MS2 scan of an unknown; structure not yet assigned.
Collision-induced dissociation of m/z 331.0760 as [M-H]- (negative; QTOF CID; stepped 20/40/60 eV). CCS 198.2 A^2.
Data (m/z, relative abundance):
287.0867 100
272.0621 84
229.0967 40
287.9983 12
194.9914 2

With [M-H]- as the ion type, we get M = 331.0760 + 1.0073 = 332.0833.
87 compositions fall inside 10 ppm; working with C16H16N2O4S (+0.6 ppm; RDBE 10).
What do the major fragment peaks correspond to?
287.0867 C15H15N2O2S-, loss of carbon dioxide (CO2)
272.0621 C14H12N2O2S-, loss of C2H3O2
Result: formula C16H16N2O4S, SMILES O=C(O)c1csc(-c2cccc(CNC(=O)C3CCOC3)c2)n1
